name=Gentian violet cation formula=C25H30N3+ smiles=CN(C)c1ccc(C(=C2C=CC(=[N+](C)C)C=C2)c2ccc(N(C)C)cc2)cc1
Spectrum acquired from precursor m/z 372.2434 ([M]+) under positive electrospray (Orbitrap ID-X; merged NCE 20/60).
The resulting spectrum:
- STRONG, over 30%: 356.2117 / 372.2432
- MEDIUM, 5 to 30%: 251.1540 / 328.1934
- WEAK, up to 5%: 235.1229 / 236.1306 / 357.2192
